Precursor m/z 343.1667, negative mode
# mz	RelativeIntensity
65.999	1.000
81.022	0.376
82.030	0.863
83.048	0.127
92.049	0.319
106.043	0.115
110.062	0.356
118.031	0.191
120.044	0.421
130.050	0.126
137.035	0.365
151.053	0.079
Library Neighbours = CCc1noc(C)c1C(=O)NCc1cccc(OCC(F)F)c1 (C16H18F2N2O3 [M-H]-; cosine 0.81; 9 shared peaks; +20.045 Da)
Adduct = [M-H]-
Formula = C19H24N2O4
Name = 3-ethyl-5-methyl-N-({3-[(oxolan-2-yl)methoxy]phenyl}methyl)-1,2-oxazole-4-carboxamide
Smiles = CCc1noc(C)c1C(=O)NCc1cccc(OCC2CCCO2)c1
Instrument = Bruker timsTOF Pro 2
Collision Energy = 60 eV
Ccs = 183.9
